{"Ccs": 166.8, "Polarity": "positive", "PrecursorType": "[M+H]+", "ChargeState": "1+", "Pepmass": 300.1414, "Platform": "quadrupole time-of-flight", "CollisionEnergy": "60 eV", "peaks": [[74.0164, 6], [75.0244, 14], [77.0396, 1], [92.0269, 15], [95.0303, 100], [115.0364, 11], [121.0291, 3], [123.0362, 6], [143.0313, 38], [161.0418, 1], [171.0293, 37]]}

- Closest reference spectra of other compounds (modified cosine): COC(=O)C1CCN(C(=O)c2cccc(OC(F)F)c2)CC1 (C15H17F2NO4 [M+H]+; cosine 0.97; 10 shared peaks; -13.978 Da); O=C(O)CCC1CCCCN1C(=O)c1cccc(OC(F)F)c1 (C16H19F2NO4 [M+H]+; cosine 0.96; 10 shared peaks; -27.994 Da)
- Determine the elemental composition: C15H19F2NO3
- SMILES: CC1CC(CO)CCN1C(=O)c1cccc(OC(F)F)c1
- What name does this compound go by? rac-[(2R,4R)-1-[3-(difluoromethoxy)benzoyl]-2-methylpiperidin-4-yl]methanol
